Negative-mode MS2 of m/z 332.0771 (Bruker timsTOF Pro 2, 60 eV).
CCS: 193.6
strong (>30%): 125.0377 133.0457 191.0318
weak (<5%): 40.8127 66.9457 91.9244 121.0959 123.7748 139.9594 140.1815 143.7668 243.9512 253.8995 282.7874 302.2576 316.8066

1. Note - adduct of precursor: [M-H]-
2. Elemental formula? C17H16FNO3S
3. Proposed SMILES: Cc1cc(C(=O)N2CCC(C(=O)O)C2)sc1-c1ccc(F)cc1
